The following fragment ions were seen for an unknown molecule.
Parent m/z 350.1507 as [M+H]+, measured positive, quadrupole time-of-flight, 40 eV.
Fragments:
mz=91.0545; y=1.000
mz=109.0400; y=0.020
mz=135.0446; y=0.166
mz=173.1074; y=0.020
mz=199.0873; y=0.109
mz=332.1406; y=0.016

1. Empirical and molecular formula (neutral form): C20H19N3O3
2. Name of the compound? 3-{[(1-benzyl-5-methyl-1H-pyrazol-4-yl)formamido]methyl}benzoic acid
3. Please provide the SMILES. Cc1c(C(=O)NCc2cccc(C(=O)O)c2)cnn1Cc1ccccc1
